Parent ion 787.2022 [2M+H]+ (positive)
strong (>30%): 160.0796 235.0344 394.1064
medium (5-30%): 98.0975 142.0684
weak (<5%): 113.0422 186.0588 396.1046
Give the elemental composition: C18H20FN3O2S2. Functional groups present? urea, benzene ring, thiazole, aryl fluoride. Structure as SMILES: c1cc(Cc2cnc(NC(=O)N3CCC4CCC(C3)S4=O)s2)ccc1F. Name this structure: N-{5-[(4-fluorophenyl)methyl]-1,3-thiazol-2-yl}-9-oxo-9lambda4-thia-3-azabicyclo[4.2.1]nonane-3-carboxamide. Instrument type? Bruker timsTOF Pro 2. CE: 60 eV. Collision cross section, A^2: 247.0.
